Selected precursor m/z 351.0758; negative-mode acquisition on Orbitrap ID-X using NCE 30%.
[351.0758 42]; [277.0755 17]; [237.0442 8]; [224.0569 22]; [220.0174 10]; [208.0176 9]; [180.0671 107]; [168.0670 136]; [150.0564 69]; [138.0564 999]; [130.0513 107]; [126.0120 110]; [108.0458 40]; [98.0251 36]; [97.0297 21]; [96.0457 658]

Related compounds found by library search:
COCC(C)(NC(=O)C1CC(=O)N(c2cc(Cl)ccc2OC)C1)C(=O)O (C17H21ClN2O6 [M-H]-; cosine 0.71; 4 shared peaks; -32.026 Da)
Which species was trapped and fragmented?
[M-H]-
Monoisotopic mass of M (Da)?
352.0826
Candidate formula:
C16H17ClN2O5
Which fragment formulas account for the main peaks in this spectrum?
180.0671 C9H10NO3-, 168.0670 C8H10NO3-, 150.0564 C8H8NO2-, 138.0564 C7H8NO2-, 130.0513 C5H8NO3-, 126.0120 C6H5ClN-, 108.0458 C6H6NO-, 96.0457 C5H6NO-
What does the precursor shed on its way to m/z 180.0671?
C7H6ClNO2
What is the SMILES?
C(=O)(NC1(C(=O)O)CCOC1)C1CC(=O)N(c2ccccc2Cl)C1
